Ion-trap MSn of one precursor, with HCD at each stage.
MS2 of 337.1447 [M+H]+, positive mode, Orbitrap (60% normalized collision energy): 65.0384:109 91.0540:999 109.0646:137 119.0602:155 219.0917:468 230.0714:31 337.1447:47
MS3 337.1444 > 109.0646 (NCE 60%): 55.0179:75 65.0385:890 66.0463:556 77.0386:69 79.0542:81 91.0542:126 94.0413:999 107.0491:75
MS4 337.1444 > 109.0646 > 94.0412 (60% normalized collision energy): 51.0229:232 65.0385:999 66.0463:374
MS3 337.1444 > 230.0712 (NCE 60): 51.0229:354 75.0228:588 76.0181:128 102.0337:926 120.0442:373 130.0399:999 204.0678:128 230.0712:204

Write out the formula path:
C22H17N4+ -(C7H9N)-> C15H8N3+
Formula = C22H16N4
Smiles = Cc1ccc(-c2nnc(-n3cnc4ccccc43)c3ccccc23)cc1
